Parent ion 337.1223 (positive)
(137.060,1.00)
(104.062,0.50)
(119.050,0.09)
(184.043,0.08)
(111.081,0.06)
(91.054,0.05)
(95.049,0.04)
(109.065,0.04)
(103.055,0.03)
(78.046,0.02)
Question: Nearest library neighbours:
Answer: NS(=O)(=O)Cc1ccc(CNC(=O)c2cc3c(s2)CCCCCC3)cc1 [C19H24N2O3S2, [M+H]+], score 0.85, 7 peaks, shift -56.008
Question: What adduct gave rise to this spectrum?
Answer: [M+H]+
Question: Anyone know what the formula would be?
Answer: C16H20N2O4S
Question: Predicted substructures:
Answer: amide, sulfonamide, benzene ring, furan
Question: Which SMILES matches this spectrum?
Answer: C(=O)(NCc1ccc(CS(N)(=O)=O)cc1)c1c(C)oc(C)c1C
Question: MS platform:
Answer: Bruker timsTOF Pro 2
Question: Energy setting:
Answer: 40 eV
Question: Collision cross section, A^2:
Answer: 181.9
